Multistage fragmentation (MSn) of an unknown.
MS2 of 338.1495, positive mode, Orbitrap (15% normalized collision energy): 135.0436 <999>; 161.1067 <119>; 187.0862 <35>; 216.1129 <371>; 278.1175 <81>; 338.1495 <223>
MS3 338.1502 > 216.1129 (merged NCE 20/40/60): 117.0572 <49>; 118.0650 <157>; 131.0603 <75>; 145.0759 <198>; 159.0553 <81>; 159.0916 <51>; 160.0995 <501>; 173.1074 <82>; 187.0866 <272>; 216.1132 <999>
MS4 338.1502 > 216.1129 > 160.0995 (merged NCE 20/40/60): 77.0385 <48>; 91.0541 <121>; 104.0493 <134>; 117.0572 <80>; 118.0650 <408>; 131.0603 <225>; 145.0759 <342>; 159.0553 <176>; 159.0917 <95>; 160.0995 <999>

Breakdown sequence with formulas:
C19H20N3O3+ -(C7H6O2)-> C12H14N3O+ -(C2H2NO)-> C10H12N2+
ADDUCT: [M+H]+
FORMULA: C19H19N3O3
SMILES: CCn1cc(NC(=O)NCc2ccc3c(c2)OCO3)c2ccccc21
